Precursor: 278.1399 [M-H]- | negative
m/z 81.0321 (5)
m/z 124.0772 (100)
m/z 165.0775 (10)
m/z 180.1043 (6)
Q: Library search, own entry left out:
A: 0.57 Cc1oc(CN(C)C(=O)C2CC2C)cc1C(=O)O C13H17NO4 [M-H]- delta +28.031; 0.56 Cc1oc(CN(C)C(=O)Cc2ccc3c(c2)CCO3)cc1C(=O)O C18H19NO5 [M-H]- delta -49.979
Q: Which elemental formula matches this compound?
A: C15H21NO4
Q: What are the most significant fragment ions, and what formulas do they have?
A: 180.1043 C10H14NO2-; 124.0772 C7H10NO-
Q: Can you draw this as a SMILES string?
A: Cc1oc(CN(C)C(=O)CC2CCCC2)cc1C(=O)O
Q: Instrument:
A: Bruker timsTOF Pro 2
Q: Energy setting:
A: 40 eV
Q: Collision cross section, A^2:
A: 178.2
